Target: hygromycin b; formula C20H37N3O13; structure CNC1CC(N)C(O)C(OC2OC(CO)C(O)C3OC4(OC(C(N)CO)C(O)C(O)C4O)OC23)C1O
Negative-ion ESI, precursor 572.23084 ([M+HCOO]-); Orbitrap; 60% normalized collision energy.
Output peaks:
[59.01341, 46] <C2H3O2->
[71.01337, 24] <C3H3O2->
[75.00831, 100] <C2H3O3->
[83.01336, 37] <C4H3O2->
[88.03998, 40] <C3H6NO2->
[99.00835, 31] <C4H3O3->
[113.02410, 20] <C5H5O3->
[206.06645, 27] <C7H12NO6->
